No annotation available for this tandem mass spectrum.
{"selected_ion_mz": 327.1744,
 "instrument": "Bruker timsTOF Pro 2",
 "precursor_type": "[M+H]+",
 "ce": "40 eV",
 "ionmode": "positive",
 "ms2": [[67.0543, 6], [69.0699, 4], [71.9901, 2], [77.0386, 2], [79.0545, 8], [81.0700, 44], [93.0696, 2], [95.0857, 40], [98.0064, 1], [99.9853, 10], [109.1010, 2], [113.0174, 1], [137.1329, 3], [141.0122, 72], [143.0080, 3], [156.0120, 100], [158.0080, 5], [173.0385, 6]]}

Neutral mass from [M+H]+: 327.1744 - 1.0073 = 326.1671 Da.
Even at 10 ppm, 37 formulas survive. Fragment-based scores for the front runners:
C14H20F2N6O +1.4 ppm, 70%
C16H26N2O3S +2.2 ppm, 97%
C17H19FN6 +4.9 ppm, 91%
C13H24F2N2O5 +5.5 ppm, 93%
The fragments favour C16H26N2O3S (+2.2 ppm; RDBE 5).
Fragment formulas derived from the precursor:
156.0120 C6H6NO2S+, loss of C10H21NO
141.0122 C5H5N2OS+, loss of C11H22O2
95.0857 C7H11+, loss of C9H16N2O3S
81.0700 C6H9+, loss of C10H18N2O3S
79.0545 C6H7+, loss of C10H20N2O3S
69.0699 C5H9+, loss of C11H18N2O3S
67.0543 C5H7+, loss of C11H20N2O3S
Candidate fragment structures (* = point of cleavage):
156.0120 *C(=O)c1csc(COC)n1
141.0122 *Cc1nc(C(=O)N*)cs1
81.0700 *CC1(*)CCCC1
79.0545 *CC1(*)CCCC1
Spectrum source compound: n1c(C(=O)NC(C(C)C)C2(CO)CCCC2)csc1COC, C16H26N2O3S.
